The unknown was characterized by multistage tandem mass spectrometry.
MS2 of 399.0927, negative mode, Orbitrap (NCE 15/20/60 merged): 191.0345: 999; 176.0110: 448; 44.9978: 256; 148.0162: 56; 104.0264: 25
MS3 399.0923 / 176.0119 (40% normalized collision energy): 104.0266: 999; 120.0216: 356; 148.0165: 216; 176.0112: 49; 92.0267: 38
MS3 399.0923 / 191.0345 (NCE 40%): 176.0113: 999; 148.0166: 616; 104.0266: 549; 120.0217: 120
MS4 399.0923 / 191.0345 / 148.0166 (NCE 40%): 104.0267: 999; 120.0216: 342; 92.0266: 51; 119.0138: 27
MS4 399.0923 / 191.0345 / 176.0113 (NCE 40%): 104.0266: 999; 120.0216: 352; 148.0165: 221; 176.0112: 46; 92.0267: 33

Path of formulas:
C17H19O11-, minus C8H15O7 gives C9H4O4-
C17H19O11-, minus C7H12O7 gives C10H7O4-, minus C2H3O gives C8H4O3-
C17H19O11-, minus C7H12O7 gives C10H7O4-, minus CH3 gives C9H4O4-
Adduct	[M+HCOO]-
Formula	C16H18O9
Class	Coumarins and derivatives / Coumarin glycosides
Smiles	COc1cc2oc(=O)ccc2cc1OC1OC(CO)C(O)C(O)C1O
Name	Magnolioside
